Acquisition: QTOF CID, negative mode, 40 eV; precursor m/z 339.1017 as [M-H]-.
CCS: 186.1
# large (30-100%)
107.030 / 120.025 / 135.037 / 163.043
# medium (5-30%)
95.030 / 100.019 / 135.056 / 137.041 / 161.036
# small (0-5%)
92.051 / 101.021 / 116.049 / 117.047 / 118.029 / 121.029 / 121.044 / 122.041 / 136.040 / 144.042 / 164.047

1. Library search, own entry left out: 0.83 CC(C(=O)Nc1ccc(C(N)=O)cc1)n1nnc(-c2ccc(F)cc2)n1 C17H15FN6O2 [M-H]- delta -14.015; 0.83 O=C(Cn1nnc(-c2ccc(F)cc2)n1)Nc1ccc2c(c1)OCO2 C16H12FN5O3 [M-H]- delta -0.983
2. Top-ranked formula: C16H13FN6O2
3. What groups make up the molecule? amide, benzene ring, aryl fluoride
4. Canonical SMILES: NC(=O)c1ccc(NC(=O)Cn2nnc(-c3cccc(F)c3)n2)cc1
